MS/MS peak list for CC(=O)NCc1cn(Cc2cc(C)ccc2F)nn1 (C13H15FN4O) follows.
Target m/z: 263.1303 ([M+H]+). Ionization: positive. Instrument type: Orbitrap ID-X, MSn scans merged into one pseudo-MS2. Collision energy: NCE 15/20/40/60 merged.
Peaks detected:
**high (over 30%)** 123.0603 176.0870 221.1200 263.1305
**mid (5 to 30%)** 51.0229 77.0384 83.0291 95.0490 103.0540 109.0447 133.0447 136.0556 161.0634 174.0713 175.0791 204.0934
